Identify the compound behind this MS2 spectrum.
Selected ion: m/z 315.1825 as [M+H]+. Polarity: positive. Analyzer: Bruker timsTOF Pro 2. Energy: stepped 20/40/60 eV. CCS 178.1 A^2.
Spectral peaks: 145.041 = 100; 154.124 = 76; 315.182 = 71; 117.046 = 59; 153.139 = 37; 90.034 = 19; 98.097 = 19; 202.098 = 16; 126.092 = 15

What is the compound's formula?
C17H22N4O2
Which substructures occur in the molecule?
amide; lactam; benzene ring; pyrazole
Structural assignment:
O=C(NCCCN1CCCCCC1=O)c1cccc2[nH]ncc12
